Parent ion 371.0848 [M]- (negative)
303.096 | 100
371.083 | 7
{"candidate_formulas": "C12H20ClF5NO2P (+0.6 ppm), C14H18ClF4N3S (-1.0 ppm), C11H21F4NO4S2 (-1.5 ppm), C16H16ClF2N3O3 (-1.5 ppm); 65 CHNOPSFCl formulas within 5 ppm", "formula": "C16H16ClF2N3O3", "smiles": "COc1ncc(Cl)c(N2CCOC(c3ccc(OC(F)F)cc3)C2)n1", "instrument": "Orbitrap ID-X", "collision_energy": "15% (normalized)"}
